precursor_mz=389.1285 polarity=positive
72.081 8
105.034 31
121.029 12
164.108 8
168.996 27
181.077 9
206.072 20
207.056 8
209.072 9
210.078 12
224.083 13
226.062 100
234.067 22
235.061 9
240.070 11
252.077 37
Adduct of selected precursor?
[M+H]+
Formulas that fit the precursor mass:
C18H20N4O4S (+1.8 ppm), C21H19F3N2S (-2.3 ppm), C15H18F2N4O6 (+4.6 ppm), C19H21N2O5P (+6.2 ppm), C11H22F5N2O5P (+6.6 ppm); 151 CHNOPSFCl formulas within 10 ppm
Neutral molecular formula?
C18H20N4O4S
Key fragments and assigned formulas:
252.077 C14H10N3O2+; 234.067 C14H8N3O+; 206.072 C13H8N3+; 168.996 C7H5O3S+; 105.034 C7H5O+
Ring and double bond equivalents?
11
Which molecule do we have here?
3-(diethylsulfamoyl)-N-(2-oxo-2,3-dihydro-1H-1,3-benzodiazol-5-yl)benzamide
Structure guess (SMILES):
CCN(CC)S(=O)(=O)c1cccc(C(=O)Nc2ccc3[nH]c(=O)[nH]c3c2)c1
Which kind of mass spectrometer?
Bruker timsTOF Pro 2
Collision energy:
40 eV
Collision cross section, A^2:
203.0
